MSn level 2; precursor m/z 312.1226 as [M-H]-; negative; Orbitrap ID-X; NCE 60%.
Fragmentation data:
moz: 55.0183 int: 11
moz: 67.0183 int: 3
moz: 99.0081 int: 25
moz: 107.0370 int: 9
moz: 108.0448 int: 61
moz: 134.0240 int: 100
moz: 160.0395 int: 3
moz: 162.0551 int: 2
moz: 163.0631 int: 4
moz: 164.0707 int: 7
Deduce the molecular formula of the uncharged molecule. C18H19NO4
Structure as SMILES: O=C(O)CCC(=O)Nc1cccc(OCCc2ccccc2)c1
